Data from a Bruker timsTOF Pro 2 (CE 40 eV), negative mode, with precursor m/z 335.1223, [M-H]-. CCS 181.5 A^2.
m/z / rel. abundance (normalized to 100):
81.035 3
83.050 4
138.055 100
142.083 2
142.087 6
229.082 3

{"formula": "C14H19F3N2O4", "rdbe": "5", "smiles": "CC(CN(C(=O)C1CC(=O)N(CC(F)(F)F)C1)C1CC1)C(=O)O"}
